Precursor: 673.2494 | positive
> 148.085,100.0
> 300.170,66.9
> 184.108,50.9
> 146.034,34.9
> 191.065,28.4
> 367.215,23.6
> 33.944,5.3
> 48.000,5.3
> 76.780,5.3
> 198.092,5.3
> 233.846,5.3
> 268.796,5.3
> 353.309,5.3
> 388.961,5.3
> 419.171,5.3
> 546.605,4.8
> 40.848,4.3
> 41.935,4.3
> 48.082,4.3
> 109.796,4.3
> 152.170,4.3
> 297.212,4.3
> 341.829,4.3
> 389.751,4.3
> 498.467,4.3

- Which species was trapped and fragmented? [2M+H]+
- Candidate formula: C18H16N4O3
- Which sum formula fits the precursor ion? C36H33N8O6+
- Which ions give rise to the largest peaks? 146.034 C7H4N3O+
- Output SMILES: O=c1[nH]cnc2cnc(C(=O)NC3CCc4c(OC)cccc43)cc12
- MS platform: Bruker timsTOF Pro 2
- Energy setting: 60 eV
- CCS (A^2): 252.8
